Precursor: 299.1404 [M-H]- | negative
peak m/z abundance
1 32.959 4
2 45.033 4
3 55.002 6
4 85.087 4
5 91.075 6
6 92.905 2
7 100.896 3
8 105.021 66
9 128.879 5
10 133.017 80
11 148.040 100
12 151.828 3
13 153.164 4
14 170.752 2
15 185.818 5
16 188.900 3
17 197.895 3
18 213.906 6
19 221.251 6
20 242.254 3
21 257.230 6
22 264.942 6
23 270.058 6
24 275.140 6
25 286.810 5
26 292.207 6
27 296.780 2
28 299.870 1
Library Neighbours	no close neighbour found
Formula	C17H20N2O3
Smiles	COc1cc(OCC(=O)NC(C2CC2)C2CC2)ccc1C#N
Instrument	Bruker timsTOF Pro 2
Collision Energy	40 eV
Ccs	182.3
